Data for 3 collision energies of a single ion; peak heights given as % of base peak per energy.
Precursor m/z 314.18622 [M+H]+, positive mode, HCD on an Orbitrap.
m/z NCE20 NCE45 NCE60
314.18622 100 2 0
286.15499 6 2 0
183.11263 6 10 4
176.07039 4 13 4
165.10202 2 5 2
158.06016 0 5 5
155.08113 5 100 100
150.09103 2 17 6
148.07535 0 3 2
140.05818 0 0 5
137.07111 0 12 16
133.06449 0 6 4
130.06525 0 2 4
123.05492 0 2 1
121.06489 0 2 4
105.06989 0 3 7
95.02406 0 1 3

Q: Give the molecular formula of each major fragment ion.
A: 176.07039 C10H10NO2+, 150.09103 C9H12NO+, 137.07111 C7H9N2O+
Q: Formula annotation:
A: C18H23N3O2
Q: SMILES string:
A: CCn1nc(C(C)C)cc1C(=O)N1CCc2ccc(O)cc2C1
